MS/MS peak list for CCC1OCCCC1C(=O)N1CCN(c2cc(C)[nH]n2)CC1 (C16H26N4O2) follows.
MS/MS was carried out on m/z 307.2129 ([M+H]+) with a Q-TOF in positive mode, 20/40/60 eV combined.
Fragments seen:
{"mass_to_charge": [167.1299,307.2132,124.0872,113.0965,193.1089,165.1139,95.0860,71.0497,141.0913,249.1714], "rel": [1.00,0.36,0.29,0.08,0.08,0.05,0.05,0.04,0.03,0.03], "annotation": ["C8H15N4+","C16H27N4O2+","C6H10N3+","C7H13O+","C9H13N4O+","C8H13N4+","C7H11+","C4H7O+","C8H13O2+","C13H21N4O+"]}
